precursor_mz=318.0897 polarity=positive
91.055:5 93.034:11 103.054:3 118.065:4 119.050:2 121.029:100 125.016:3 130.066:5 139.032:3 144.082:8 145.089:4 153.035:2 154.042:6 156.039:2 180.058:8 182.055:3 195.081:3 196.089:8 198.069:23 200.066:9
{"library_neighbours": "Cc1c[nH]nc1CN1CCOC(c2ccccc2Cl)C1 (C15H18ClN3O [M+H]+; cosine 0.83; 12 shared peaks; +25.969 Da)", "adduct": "[M+H]+", "formula": "C17H16ClNO3", "smiles": "O=C(c1ccccc1O)N1CCOC(c2ccccc2Cl)C1", "instrument": "Bruker timsTOF Pro 2", "collision_energy": "40 eV", "ccs": "168.3"}
